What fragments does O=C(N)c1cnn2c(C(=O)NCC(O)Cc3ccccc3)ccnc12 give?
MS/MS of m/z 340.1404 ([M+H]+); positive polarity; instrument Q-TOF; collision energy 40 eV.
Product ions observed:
118.0405 | 102; 146.0358 | 999; 185.0460 | 24; 277.1090 | 61; 323.1143 | 204
Collision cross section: 182.3
